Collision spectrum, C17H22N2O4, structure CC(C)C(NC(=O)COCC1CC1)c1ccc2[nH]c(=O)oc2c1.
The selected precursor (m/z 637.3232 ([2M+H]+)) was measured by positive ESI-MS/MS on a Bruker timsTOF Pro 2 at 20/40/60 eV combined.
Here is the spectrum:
m/e, Abundance, Ion
130.087, 0.15, C6H12NO2+
148.040, 0.14, C8H6NO2+
162.057, 0.02, 
190.087, 1.00, C11H12NO2+
265.119, 0.07, C13H17N2O4+
319.166, 0.78, C17H23N2O4+
